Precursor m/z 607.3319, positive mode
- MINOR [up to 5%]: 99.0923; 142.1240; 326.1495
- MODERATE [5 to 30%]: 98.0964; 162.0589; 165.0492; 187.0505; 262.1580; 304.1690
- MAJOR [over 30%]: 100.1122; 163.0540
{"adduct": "[2M+H]+", "formula": "C13H25N3O3S", "groups": "amide, sulfonamide, piperidine", "smiles": "CC(=O)N1CCCN(S(=O)(=O)N2CCCC(C)C2)CC1", "instrument": "Bruker timsTOF Pro 2", "collision_energy": "60 eV", "ccs": "241.4"}
